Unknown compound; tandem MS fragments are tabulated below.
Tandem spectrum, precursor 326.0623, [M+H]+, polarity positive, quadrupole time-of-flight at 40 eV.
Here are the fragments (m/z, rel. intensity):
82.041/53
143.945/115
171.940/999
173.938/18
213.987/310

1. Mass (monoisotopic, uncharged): 325.0538
2. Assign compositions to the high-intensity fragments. 213.987 C8H9BrNO+; 171.940 C5H3BrNO+; 143.945 C4H3BrN+; 82.041 C3H4N3+
3. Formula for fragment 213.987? C8H9BrNO+
4. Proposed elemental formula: C12H16BrN5O
5. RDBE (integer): 7
6. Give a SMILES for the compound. CC(C)n1cc(Br)cc1C(=O)N(C)Cc1nnc[nH]1
